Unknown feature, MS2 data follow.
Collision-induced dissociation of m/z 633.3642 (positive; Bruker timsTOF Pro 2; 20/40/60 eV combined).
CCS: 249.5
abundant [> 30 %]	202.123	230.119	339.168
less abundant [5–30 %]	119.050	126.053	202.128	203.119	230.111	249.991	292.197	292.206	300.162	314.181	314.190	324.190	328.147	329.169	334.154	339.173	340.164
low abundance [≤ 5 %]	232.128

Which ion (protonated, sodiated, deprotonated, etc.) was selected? [2M+H]+. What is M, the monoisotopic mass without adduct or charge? 316.1787. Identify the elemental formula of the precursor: C36H49N4O6+. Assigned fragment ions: 300.162 C18H22NO3+, 230.119 C14H16NO2+, 203.119 C12H15N2O+, 202.123 C13H16NO+, 119.050 C8H7O+. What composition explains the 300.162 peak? C18H22NO3+. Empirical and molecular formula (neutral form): C18H24N2O3. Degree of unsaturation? 8. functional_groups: amide; benzene ring; piperidine; morpholine. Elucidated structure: Cc1cccc(C(=O)N2CCCCC2C(=O)N2CCOCC2)c1. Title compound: 4-[1-(3-methylbenzoyl)piperidine-2-carbonyl]morpholine.
